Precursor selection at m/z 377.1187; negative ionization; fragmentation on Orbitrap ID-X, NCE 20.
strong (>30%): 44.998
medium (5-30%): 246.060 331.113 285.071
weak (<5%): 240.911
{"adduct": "[M+HCOO]-", "formula": "C17H20N2O3S", "fragments": "331.113 C17H19N2O3S-, 246.060 C13H12NO2S-, 44.998 CHO2-", "smiles": "CCCNC(=O)Nc1cc(-c2ccccc2)sc1C(=O)OCC"}
